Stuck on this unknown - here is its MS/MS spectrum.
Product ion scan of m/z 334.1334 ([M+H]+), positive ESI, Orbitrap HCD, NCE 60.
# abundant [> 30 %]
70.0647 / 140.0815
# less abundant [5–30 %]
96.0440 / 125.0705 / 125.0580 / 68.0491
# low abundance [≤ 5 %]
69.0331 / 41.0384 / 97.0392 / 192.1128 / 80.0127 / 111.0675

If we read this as [M+H]+, the neutral should be 334.1334 - 1.0073 = 333.1261 Da.
Of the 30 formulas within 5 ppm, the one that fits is C15H19N5O2S (+0.5 ppm, RDBE 9).
Going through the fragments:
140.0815 C6H10N3O+, loss of C9H10N2OS
125.0580 C5H7N3O+, loss of C10H13N2OS
96.0440 C5H6NO+, loss of C10H14N4OS
70.0647 C4H8N+, loss of C11H12N4O2S; pyrrolinium (proline/pyrrolidine immonium)
69.0331 C4H5O+, loss of C11H15N5OS
68.0491 C4H6N+, loss of C11H14N4O2S
41.0384 C3H5+, loss of C12H15N5O2S
Output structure CN(C)c1ccc(OC2CCN(C(=O)Nc3cccs3)C2)nn1, formula C15H19N5O2S.
